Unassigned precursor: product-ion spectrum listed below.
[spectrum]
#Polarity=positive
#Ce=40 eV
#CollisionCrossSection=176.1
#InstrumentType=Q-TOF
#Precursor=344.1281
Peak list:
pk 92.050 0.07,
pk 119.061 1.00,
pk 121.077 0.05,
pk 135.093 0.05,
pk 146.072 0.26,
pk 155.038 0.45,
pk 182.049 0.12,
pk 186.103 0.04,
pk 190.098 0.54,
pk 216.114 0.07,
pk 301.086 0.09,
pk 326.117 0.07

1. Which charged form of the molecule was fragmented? [M+H]+
2. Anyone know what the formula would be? C17H18ClN5O
3. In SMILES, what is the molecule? O=C(c1ccnc(C2CC2)n1)N1CCN(c2ccc(Cl)cn2)CC1
